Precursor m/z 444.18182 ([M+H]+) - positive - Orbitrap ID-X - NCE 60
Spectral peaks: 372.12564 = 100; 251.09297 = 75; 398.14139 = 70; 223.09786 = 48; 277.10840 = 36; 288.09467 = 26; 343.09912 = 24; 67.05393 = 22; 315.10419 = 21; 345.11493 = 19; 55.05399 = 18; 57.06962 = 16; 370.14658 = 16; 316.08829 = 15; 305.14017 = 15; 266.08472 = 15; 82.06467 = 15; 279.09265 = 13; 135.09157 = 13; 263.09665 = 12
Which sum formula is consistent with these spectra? C25H22FN5O2
Any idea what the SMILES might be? O=C1Cc2cc(-c3c(-c4ccc(F)cc4)nn4c(N5CCC(O)CC5)nccc34)ccc2N1
